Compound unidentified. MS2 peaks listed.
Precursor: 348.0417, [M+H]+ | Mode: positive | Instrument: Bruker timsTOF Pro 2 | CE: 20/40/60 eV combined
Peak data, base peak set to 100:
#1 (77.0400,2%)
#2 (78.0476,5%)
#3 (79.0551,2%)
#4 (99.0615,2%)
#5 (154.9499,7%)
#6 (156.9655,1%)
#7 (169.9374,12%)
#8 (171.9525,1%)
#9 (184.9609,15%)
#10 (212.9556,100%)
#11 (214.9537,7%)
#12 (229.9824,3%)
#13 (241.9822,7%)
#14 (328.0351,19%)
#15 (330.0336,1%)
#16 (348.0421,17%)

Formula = C14H16BrF2NO2
Smiles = COc1ccc(Br)c(C(=O)NCC2CCCC2(F)F)c1
Name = 2-bromo-N-[(2,2-difluorocyclopentyl)methyl]-5-methoxybenzamide
